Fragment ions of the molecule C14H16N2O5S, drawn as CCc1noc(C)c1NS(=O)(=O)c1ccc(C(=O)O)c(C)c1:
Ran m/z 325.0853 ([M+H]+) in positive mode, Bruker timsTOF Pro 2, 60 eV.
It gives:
77.040 ... 1000 "C6H5+" / 79.055 ... 265 "C6H7+" / 80.050 ... 139 "C5H6N+" / 81.058 ... 52 "C5H7N+" / 83.061 ... 205 "C4H7N2+" / 89.040 ... 46 "C7H5+" / 91.054 ... 30 "C7H7+" / 94.030 ... 140 "C5H4NO+" / 107.049 ... 42 "C7H7O+" / 107.061 ... 62 "C6H7N2+" / 108.046 ... 26 / 109.076 ... 25 "C6H9N2+" / 110.061 ... 39 "C6H8NO+" / 111.057 ... 81 "C5H7N2O+" / 125.072 ... 399 "C6H9N2O+" / 135.044 ... 75 "C8H7O2+"
CCS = 175.5
